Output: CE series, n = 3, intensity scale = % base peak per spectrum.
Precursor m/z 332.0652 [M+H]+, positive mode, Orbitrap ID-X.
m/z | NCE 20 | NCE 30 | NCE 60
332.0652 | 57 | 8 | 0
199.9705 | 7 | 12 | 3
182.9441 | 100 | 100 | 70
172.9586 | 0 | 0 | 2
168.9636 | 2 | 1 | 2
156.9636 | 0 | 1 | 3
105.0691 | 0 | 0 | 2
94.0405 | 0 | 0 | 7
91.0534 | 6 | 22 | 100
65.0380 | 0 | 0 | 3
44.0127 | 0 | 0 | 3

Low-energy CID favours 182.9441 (C7H4BrO+), whereas high-energy CID favours 91.0534 (C7H7+).
fragments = 199.9705 C7H7BrNO+; 182.9441 C7H4BrO+; 91.0534 C7H7+
formula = C17H18BrNO
smiles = O=C(NCCCCc1ccccc1)c1cccc(Br)c1
